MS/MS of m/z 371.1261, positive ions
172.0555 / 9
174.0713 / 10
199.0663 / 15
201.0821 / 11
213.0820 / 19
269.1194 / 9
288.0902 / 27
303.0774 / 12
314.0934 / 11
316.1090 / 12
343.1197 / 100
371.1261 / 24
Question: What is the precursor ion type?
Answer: [M+H]+
Question: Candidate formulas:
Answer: C9H16F6N6O3 (0.0 ppm), C17H15FN6O3 (-0.4 ppm), C18H19N4O3P (-1.8 ppm), C16H19F5O4 (-4.1 ppm), C13H23ClF4O5 (+4.9 ppm); 60 CHNOPSFCl formulas within 5 ppm
Question: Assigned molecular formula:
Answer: C17H15FN6O3
Question: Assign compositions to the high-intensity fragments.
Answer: 303.0774 C16H8FN6+, 213.0820 C13H10FN2+, 201.0821 C12H10FN2+, 199.0663 C12H8FN2+, 174.0713 C11H9FN+
Question: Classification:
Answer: Pyridines and derivatives / Phenylpyridines
Question: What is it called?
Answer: Tedizolid
Question: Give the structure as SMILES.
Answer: Cn1nnc(-c2ccc(-c3ccc(N4CC(CO)OC4=O)cc3F)cn2)n1
Question: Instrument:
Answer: Orbitrap ID-X, MSn scans merged into one pseudo-MS2
Question: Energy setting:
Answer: NCE 20/30/40/60 merged
